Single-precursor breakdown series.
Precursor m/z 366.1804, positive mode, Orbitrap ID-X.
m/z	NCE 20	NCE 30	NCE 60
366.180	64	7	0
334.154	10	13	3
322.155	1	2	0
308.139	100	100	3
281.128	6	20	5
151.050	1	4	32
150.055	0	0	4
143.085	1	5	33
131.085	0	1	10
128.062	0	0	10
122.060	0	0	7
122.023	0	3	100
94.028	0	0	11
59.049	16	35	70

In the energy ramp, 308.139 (C18H18N3O2+) starts as the base peak and 122.023 (C6H4NO2+) ends as it.
{"adduct": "[M+H]+", "fragments": "334.154 C20H20N3O2+; 308.139 C18H18N3O2+; 281.128 C17H17N2O2+; 151.050 C7H7N2O2+; 143.085 C11H11+; 128.062 C10H8+; 122.023 C6H4NO2+; 94.028 C5H4NO+", "formula": "C21H23N3O3", "smiles": "COCCOc1cc(C(=O)N2CCC(C#N)(c3ccccc3)CC2)ccn1", "name": "1-[2-(2-methoxyethoxy)pyridine-4-carbonyl]-4-phenylpiperidine-4-carbonitrile"}
